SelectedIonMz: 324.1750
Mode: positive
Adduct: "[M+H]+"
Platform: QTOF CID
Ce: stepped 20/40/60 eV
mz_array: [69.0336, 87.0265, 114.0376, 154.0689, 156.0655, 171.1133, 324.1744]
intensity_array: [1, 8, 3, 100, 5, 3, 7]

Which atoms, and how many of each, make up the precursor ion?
C16H26N3O2S+
Fragment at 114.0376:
C5H8NS+
Molecular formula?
C16H25N3O2S
Which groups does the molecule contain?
amide; thiazole
Inferred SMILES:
Cc1nc(C(C)(C)NC(=O)CCCNC(=O)C2CC2)sc1C
